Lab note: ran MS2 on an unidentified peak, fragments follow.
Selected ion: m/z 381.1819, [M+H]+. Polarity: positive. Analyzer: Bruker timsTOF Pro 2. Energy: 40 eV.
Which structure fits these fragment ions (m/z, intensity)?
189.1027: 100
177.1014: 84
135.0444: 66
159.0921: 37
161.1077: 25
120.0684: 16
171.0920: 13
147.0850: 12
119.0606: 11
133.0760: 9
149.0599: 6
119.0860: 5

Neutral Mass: 380.1736
Precursor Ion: C22H25N2O4+
Formula: C22H24N2O4
Rdbe: 12
Groups: amide, lactam, benzene ring
Smiles: CC1(C)Cc2cccc(OCC(=O)Nc3ccccc3N3CCCC3=O)c2O1
